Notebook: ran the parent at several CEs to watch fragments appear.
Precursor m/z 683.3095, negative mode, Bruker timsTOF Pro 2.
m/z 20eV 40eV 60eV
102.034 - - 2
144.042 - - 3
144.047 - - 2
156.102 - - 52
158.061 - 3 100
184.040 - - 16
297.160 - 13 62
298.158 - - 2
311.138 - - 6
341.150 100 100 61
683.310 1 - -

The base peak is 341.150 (C19H21N2O4-) when the collision energy is low and 158.061 (C10H8NO-) when it is high.
Q: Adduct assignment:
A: [2M-H]-
Q: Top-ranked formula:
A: C19H22N2O4
Q: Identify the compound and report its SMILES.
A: CC(C)C1(C(=O)O)CCN(C(=O)Cn2ccc(=O)c3ccccc32)C1
